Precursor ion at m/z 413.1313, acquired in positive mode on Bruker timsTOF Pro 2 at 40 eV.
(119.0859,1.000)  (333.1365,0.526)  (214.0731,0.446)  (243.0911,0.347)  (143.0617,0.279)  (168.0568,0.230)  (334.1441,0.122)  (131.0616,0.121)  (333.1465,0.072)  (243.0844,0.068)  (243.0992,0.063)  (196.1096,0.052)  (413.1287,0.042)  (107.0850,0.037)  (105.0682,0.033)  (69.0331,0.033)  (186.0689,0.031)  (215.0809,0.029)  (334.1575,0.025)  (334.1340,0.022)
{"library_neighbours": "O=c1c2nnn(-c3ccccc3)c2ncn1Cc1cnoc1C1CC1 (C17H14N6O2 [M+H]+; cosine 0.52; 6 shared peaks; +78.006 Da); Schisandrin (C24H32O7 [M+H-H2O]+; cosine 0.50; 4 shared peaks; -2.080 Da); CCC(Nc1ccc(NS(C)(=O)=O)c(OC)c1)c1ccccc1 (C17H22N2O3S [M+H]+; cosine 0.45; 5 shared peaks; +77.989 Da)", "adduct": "[M+Na]+", "neutral_mass": "390.1413", "formula": "C20H23FN2O3S", "precursor_ion": "C20H23FN2NaO3S+", "fragments": "333.1365 C19H19FN2NaO+; 196.1096 C12H15NNa+; 168.0568 C12H8O+; 119.0859 C9H11+; 107.0850 C8H11+", "smiles": "c1(NS(C)(=O)=O)ccc(F)cc1C(=O)N1CCC(Cc2ccccc2)CC1"}
